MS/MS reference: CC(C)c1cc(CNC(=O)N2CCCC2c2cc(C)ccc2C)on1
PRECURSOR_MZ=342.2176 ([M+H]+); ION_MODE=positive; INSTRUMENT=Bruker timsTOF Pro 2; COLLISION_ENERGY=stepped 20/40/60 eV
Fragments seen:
{70.0657, 100%} C4H8N+
{82.0294, 6%} C4H4NO+
{91.0547, 6%} C7H7+
{99.0557, 8%} C4H7N2O+
{105.0704, 33%} C8H9+
{117.0701, 7%} C9H9+
{119.0860, 14%} C9H11+
{124.0762, 8%} C7H10NO+
{128.0626, 5%} C10H8+
{129.0703, 24%} C10H9+
{131.0856, 13%} C10H11+
{133.0652, 95%}
{144.0937, 23%} C11H12+
{159.1171, 43%} C12H15+
{167.0819, 13%} C8H11N2O2+
{176.1436, 7%} C12H18N+
{194.0929, 5%} C9H12N3O2+
{202.1229, 13%} C13H16NO+
{236.1397, 26%} C12H18N3O2+
{342.2181, 69%} C20H28N3O2+
